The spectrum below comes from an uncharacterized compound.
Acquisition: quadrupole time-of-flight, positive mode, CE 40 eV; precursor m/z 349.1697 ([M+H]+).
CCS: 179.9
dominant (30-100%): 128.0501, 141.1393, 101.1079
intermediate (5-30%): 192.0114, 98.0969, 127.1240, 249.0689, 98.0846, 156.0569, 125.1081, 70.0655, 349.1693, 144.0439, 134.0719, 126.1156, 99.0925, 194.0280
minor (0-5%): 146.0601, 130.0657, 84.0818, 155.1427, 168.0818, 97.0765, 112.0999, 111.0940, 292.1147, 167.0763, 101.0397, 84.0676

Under [M+H]+, neutral M equals 349.1697 - 1.0073 = 348.1624 Da.
Of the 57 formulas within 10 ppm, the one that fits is C17H24N4O2S (+1.2 ppm, RDBE 8).
Main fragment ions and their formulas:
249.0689 C12H13N2O2S+, loss of C5H12N2
192.0114 C9H6NO2S+, loss of C8H19N3
141.1393 C8H17N2+, loss of C9H8N2O2S
128.0501 C9H6N+, loss of C8H19N3O2S
127.1240 C7H15N2+, loss of C10H10N2O2S
125.1081 C7H13N2+, loss of C10H12N2O2S
101.1079 C5H13N2+, loss of C12H12N2O2S
98.0969 C6H12N+, loss of C11H13N3O2S
98.0846 C5H10N2+, loss of C12H15N2O2S
Fragment-to-structure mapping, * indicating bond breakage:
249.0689 *C(C)CNS(=O)(=O)c1cccc2cnccc12
192.0114 *S(=O)(=O)c1cccc2cnccc12
141.1393 *CC(C)N1CCN(C)CC1
128.0501 *c1cccc2cnccc12
What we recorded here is N-[2-(4-methylpiperazin-1-yl)propyl]isoquinoline-5-sulfonamide, with formula C17H24N4O2S and SMILES CC(CNS(=O)(=O)c1cccc2cnccc12)N1CCN(C)CC1.
